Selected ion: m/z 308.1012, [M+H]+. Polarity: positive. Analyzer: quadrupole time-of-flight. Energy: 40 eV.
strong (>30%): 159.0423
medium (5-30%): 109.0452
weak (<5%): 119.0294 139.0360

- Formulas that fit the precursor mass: C15H12F3N3O (+2.2 ppm), C14H23Cl2NS (+3.6 ppm), C8H18FNO10 (+8.0 ppm), C8H17F3N3O4P (+9.9 ppm); 48 CHNOPSFCl formulas within 10 ppm
- What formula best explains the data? C15H12F3N3O
- For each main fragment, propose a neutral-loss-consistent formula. 159.0423 C8H6F3+; 109.0452 C7H6F+
- Does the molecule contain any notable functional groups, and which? nitrile, benzene ring, trifluoromethyl
- Elucidated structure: Cc1nn(Cc2ccc(C(F)(F)F)cc2)c(=O)c(C#N)c1C
